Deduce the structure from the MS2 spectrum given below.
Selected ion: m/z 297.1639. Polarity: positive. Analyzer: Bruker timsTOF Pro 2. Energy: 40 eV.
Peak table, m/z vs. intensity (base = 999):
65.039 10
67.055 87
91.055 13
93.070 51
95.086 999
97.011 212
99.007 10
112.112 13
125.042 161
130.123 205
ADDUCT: [M+H]+
FORMULA: C15H24N2O2S
SMILES: CC(Cc1ccsc1)NC(=O)NC1CCCCC1CO
